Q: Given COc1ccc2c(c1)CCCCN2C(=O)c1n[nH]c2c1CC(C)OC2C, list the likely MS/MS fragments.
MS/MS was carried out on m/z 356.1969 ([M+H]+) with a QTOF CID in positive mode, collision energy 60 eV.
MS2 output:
[67.018, 168] (C4H3O+) / [77.039, 100] (C6H5+) / [80.049, 55] (C5H6N+) / [135.056, 999] (C7H7N2O+) / [136.076, 119] (C8H10NO+) / [162.092, 93] (C10H12NO+) / [178.123, 28] (C11H16NO+) / [179.082, 180] (C9H11N2O2+)
Collision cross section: 180.5
